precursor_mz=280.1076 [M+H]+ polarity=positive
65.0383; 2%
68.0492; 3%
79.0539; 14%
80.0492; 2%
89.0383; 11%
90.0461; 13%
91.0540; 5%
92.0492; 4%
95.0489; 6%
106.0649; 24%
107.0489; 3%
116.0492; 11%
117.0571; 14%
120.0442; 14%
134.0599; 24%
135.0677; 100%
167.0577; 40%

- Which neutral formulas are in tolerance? C16H13N3O2 (-1.6 ppm), C8H15ClFN7O (-2.7 ppm), C9H10FN9O (+3.9 ppm); 13 CHNOPSFCl formulas within 5 ppm
- Formula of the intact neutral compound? C16H13N3O2
- Fragmentation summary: 135.0677 C8H9NO+; 134.0599 C8H8NO+; 117.0571 C8H7N+; 106.0649 C7H8N+; 79.0539 C6H7+
- Connectivity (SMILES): c1(-c2cc(C3CC3)[nH]c(=O)c2)nc(-c2ccccc2)no1
- Which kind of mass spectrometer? Orbitrap ID-X
- Collision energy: 60% (normalized)
